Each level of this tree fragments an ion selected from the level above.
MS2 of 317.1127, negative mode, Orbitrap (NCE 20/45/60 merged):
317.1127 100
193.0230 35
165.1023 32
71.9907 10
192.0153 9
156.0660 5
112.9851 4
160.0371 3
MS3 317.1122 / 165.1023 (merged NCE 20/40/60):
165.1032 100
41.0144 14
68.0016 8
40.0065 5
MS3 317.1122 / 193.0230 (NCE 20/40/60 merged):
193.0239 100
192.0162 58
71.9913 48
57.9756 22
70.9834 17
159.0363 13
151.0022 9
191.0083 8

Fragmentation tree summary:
C17H18FN2OS-, minus C8H12O gives C9H6FN2S-
{"adduct": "[M-H]-", "formula": "C17H19FN2OS", "smiles": "O=C(CCC1CCCC1)Nc1nc(-c2ccc(F)cc2)cs1", "name": "3-cyclopentyl-N-[4-(4-fluorophenyl)-1,3-thiazol-2-yl]propanamide"}
